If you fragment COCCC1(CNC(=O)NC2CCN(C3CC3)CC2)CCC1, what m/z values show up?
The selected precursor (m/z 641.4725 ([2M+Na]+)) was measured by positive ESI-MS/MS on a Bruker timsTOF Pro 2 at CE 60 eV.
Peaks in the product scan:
[
163.1205 (195);
163.1237 (80);
192.0994 (20);
192.1036 (68);
332.2315 (1000)
]
Ion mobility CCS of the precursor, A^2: 266.4
